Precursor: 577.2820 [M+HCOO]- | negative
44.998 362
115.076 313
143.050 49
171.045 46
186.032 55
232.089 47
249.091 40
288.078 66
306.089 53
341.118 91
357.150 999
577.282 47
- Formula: C30H41FO7
- Exercise: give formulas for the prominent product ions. 171.045 C11H7O2-, 143.050 C10H7O-, 115.076 C6H11O2-, 44.998 CHO2-
- SMILES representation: CC(C)(C)CC(=O)OCC(=O)C12OC(C)(C)OC1CC1C3CCC4=CC(=O)C=CC4(C)C3(F)C(O)CC12C
- Substance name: Triamcinolone hexacetonide
- MS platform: Orbitrap ID-X, MSn scans merged into one pseudo-MS2
- CE: NCE 20/30/40/60 merged
